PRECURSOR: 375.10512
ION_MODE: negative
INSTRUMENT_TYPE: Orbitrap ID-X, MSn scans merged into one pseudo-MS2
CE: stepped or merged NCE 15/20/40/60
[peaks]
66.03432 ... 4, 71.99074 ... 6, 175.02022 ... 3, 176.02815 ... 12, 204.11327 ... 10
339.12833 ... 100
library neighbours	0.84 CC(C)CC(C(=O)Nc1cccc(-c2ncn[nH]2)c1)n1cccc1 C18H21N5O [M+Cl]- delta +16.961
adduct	[M+Cl]-
candidate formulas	C18H20N4OS (-0.2 ppm), C10H22ClFN8S (-1.0 ppm), C12H23Cl2FN6 (+3.5 ppm), C13H20F4N4S (+3.6 ppm); 30 CHNOPSFCl formulas within 5 ppm
formula	C18H20N4OS
smiles	CC(C)CC(C(=O)Nc1nc(-c2cccnc2)cs1)n1cccc1
